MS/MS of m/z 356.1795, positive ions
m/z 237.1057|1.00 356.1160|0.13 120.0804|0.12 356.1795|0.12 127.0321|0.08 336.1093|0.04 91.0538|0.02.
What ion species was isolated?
[M+H]+
Candidate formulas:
C20H25N3OS (+1.1 ppm), C17H26FN3O2S (-2.1 ppm), C17H23F6N (-3.5 ppm); 22 CHNOPSFCl formulas within 5 ppm
MolecularFormula:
C20H25N3OS
Which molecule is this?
N-{5-BENZYL-4H,5H,6H,7H-[1,3]THIAZOLO[5,4-C]PYRIDIN-2-YL}CYCLOHEXANECARBOXAMIDE
Candidate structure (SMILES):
O=C(Nc1nc2c(s1)CN(Cc1ccccc1)CC2)C1CCCCC1
Instrument:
Orbitrap ID-X
Which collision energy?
20% (normalized)
